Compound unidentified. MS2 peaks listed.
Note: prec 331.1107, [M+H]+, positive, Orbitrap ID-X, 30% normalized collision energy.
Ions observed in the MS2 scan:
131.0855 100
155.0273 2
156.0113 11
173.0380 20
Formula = C17H18N2O3S
Smiles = Cc1nc(CNC(=O)C2CCCc3ccccc32)sc1C(=O)O
